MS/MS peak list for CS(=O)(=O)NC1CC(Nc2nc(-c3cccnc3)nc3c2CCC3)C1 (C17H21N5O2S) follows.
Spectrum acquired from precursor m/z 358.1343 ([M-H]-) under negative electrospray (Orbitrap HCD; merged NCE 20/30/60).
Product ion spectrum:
66.0345 7
78.9729 5
93.9965 27
107.0612 7
146.0280 9
209.0833 17
211.0990 100
358.1359 8
